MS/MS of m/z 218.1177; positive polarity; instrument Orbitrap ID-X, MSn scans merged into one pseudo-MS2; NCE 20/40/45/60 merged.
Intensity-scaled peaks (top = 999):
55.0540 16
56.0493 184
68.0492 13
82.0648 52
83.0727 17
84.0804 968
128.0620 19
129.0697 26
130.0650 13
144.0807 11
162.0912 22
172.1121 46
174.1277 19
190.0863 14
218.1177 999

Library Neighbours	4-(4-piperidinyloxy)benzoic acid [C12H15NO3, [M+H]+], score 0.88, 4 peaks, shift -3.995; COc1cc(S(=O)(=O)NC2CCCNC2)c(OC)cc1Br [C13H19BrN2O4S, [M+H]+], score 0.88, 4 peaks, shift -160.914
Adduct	[M+H]+
Formula	C13H15NO2
Precursor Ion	C13H16NO2+
Neutral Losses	CH2O2 (formic acid (or H2O + CO)) to 172.1121
Diagnostic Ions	84.0804 = tetrahydropyridinium (piperidine type)
Rdbe	7
Class	Organoheterocyclic compounds / Indolizidines
Smiles	O=C1C=C2C=CC3CC2(O1)C1CCCCN31
